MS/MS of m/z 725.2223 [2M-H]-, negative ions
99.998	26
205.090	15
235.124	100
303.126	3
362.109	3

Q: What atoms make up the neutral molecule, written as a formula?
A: C19H17N5OS
Q: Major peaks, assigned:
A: 235.124 C16H15N2-; 99.998 C2H2N3S-
Q: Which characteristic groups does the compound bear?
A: urea, benzene ring, indole
Q: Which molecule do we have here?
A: 1-[2-(1H-indol-3-yl)-2-phenylethyl]-3-(1,3,4-thiadiazol-2-yl)urea
Q: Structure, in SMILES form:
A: O=C(NCC(c1ccccc1)c1c[nH]c2ccccc12)Nc1nncs1
Q: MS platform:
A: Bruker timsTOF Pro 2
Q: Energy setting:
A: 60 eV
Q: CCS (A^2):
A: 256.2
